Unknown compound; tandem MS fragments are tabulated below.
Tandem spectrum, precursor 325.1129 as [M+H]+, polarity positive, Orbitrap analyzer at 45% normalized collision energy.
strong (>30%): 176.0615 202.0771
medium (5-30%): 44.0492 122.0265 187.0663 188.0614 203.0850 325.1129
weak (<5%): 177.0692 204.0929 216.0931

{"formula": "C14H17FN4O2S", "rdbe": "8", "smiles": "O=S(C)(=O)N(C)CC1CN(c2ncnc3cc(F)ccc23)C1", "name": "N-{[1-(7-fluoroquinazolin-4-yl)azetidin-3-yl]methyl}-N-methylmethanesulfonamide"}
